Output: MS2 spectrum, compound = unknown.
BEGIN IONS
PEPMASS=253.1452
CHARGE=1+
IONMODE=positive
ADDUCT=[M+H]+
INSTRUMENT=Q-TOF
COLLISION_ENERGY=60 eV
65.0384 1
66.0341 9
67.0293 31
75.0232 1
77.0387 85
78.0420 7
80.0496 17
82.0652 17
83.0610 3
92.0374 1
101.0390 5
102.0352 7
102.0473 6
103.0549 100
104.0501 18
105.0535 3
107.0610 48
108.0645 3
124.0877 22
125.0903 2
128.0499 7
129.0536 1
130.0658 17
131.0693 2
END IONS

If [M+H]+ is correct, the neutral compound is 253.1452 - 1.0073 = 252.1379 Da.
11 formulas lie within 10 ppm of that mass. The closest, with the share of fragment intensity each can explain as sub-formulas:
C15H16N4 +1.7 ppm, 96%
C12H17FN4O -2.8 ppm, 94%
C14H21ClN2 -5.6 ppm, 82%
Going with C15H16N4 here - most fragments fit it, +1.7 ppm off, RDBE 10.
My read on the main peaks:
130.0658 C9H8N+, loss of C6H9N3
128.0499 C9H6N+, loss of C6H11N3
124.0877 C6H10N3+, loss of C9H7N
107.0610 C6H7N2+, loss of C9H10N2
104.0501 C7H6N+, loss of C8H11N3
103.0549 C8H7+, loss of C7H10N4
102.0473 C8H6+, loss of C7H11N4
102.0352 C7H4N+, loss of C8H13N3
77.0387 C6H5+, loss of C9H12N4; phenyl
Likely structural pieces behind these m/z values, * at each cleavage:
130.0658 *C(C)c1ccc(C#N)cc1
128.0499 *C(C)c1ccc(C#N)cc1
124.0877 *Nc1nc(C)cc(C)n1
107.0610 *c1nc(C)cc(C)n1
Pretty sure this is Cc1cc(C)nc(NC(C)c2ccc(C#N)cc2)n1 - formula checks out as C15H16N4.
